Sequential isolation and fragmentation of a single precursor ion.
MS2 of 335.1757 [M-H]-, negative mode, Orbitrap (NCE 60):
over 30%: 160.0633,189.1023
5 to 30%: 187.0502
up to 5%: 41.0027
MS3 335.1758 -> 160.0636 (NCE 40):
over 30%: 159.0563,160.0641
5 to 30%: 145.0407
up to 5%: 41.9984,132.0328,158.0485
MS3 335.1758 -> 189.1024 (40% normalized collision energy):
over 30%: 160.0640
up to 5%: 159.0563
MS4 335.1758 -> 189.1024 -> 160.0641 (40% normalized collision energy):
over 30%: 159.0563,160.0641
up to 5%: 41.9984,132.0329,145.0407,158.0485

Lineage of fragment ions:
C21H23N2O2- -(C12H15O)-> C9H8N2O-
C21H23N2O2- -(C10H10O)-> C11H13N2O- -(C2H5)-> C9H8N2O-
Formula: C21H24N2O2
Smiles: CCN1C(=O)CCc2cc(NC(=O)CCCc3ccccc3)ccc21
